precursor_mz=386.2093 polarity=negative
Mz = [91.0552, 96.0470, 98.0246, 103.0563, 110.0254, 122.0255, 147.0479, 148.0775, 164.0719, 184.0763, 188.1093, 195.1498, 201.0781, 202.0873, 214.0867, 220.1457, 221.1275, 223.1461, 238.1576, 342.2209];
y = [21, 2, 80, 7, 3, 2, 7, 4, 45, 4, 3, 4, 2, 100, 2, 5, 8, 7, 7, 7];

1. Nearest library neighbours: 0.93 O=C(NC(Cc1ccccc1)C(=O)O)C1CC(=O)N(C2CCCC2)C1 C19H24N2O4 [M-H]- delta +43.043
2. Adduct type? [M-H]-
3. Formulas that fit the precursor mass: C21H29N3O4 (+2.0 ppm), C18H36ClF2NOS (-2.2 ppm), C19H34NO5P (-2.3 ppm), C11H33N9O2S2 (-8.5 ppm); 55 CHNOPSFCl formulas within 10 ppm
4. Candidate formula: C21H29N3O4
5. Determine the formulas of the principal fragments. 202.0873 C12H12NO2-; 164.0719 C9H10NO2-; 98.0246 C4H4NO2-
6. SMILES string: CCN1CCCC1CN1CC(C(=O)NC(Cc2ccccc2)C(=O)O)CC1=O
7. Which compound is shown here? (2S)-2-({1-[(1-ethylpyrrolidin-2-yl)methyl]-5-oxopyrrolidin-3-yl}formamido)-3-phenylpropanoic acid
8. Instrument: Bruker timsTOF Pro 2
9. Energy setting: 40 eV
10. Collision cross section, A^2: 201.9
